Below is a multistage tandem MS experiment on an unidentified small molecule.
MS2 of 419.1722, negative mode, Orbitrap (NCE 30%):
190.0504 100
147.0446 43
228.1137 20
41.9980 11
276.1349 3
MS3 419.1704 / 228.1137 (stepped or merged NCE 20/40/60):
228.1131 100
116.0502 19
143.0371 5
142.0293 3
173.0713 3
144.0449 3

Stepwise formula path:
C23H23N4O4-, minus C10H9NO3 gives C13H14N3O-
1. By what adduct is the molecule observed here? [M-H]-
2. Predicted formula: C23H24N4O4
3. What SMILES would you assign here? O=C(O)C(Cc1ccccc1)NC(=O)N1CCN(C(=O)c2c[nH]c3ccccc23)CC1
